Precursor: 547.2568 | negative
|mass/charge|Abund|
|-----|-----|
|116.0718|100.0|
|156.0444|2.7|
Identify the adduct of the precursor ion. [2M-H]-. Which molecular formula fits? C15H18N2O3. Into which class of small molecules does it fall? Carboxylic acids and derivatives. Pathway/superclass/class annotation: Amino acids and Peptides / Small peptides. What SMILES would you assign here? CC(C)C(NC(=O)Cc1c[nH]c2ccccc12)C(=O)O. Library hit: 2-[2-(1H-indol-3-yl)acetamido]-3-methylbutanoic acid. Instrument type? Bruker timsTOF Pro 2. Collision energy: 60 eV. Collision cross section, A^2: 229.3.
